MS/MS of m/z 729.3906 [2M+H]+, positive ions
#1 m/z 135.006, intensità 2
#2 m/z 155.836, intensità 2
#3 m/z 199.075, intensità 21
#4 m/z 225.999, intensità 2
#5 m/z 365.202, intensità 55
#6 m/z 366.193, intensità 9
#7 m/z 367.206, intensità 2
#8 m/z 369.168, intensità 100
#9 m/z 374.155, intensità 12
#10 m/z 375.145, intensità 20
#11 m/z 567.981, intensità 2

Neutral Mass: 364.1899
Formula: C21H24N4O2
Fragments: 199.075 C13H11O2+
Groups: amide, benzene ring, piperazine, furan, pyrazole
Name: 1-(4,5-dimethyl-2-phenylfuran-3-carbonyl)-4-(1-methyl-1H-pyrazol-4-yl)piperazine
Smiles: Cc1oc(-c2ccccc2)c(C(=O)N2CCN(c3cnn(C)c3)CC2)c1C
Instrument: Bruker timsTOF Pro 2
Collision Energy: 20 eV
Ccs: 270.9
